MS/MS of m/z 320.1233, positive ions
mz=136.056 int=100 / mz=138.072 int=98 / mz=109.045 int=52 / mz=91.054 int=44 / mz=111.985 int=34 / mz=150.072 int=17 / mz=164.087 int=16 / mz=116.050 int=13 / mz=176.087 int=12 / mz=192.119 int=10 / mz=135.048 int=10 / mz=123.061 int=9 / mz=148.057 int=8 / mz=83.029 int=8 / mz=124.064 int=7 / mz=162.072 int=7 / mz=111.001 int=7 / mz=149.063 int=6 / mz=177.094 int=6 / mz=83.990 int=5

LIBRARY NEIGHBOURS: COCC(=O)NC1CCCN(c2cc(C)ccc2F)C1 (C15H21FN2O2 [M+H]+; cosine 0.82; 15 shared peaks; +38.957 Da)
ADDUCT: [M+H]+
FORMULA: C16H18FN3OS
RDBE: 9
SMILES: Cc1ccc(F)c(N2CCC(NC(=O)c3cscn3)CC2)c1
NAME: N-[1-(2-fluoro-5-methylphenyl)piperidin-4-yl]-1,3-thiazole-4-carboxamide
INSTRUMENT: Bruker timsTOF Pro 2
COLLISION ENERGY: 60 eV
CCS: 171.5
